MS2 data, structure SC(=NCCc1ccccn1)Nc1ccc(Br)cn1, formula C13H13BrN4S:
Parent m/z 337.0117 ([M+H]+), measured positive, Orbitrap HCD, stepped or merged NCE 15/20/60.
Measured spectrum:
# big peaks
123.0914; 106.0650 [C7H8N+]; 214.9275 [C6H4BrN2S+]; 173.9551
# mid-size peaks
165.0481 [C8H9N2S+]; 94.0651 [C6H8N+]; 337.0117 [C13H14BrN4S+]
# small peaks
155.9445 [C5H3BrN+]; 172.9709 [C5H6BrN2+]
